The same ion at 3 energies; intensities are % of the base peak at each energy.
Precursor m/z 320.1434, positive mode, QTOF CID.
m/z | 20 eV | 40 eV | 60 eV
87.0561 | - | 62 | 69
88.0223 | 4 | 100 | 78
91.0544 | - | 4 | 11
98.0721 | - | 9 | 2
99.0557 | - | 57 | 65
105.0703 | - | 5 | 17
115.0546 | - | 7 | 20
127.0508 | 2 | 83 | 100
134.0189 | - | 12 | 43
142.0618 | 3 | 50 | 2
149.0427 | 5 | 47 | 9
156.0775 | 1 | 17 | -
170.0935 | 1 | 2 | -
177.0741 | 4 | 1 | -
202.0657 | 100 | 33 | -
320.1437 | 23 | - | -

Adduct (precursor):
[M+H]+
List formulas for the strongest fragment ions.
156.0775 C6H10N3O2+; 149.0427 C9H9S+; 142.0618 C5H8N3O2+; 134.0189 C8H6S+; 127.0508 C5H7N2O2+; 115.0546 C9H7+; 105.0703 C8H9+; 99.0557 C4H7N2O+
Neutral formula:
C16H21N3O2S
Suggested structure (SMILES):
CC1SCCN(CC(=O)N2CCNC2=O)C1c1ccccc1
